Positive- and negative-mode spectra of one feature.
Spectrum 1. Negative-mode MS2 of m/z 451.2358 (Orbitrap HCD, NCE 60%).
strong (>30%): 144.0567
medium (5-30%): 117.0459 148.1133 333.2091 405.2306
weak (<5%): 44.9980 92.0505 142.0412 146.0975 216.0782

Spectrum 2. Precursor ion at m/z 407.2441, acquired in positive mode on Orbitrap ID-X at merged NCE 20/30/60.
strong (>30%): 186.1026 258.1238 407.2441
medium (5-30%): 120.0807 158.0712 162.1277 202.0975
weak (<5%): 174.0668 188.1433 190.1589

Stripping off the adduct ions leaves 406.2376 from 451.2358 as [M+HCOO]-; 406.2368 from 407.2441 as [M+H]+.
formula	C24H30N4O2
fragments	from the [M+H]+ precursor, 258.1238 C14H16N3O2+, 202.0975 C11H12N3O+, 186.1026 C11H12N3+, 158.0712 C9H8N3+, 120.0807 C8H10N+
smiles	c1cccc2c(NCCCN(CCCC)c3ccccc3)nc(C(=O)OCC)nc12
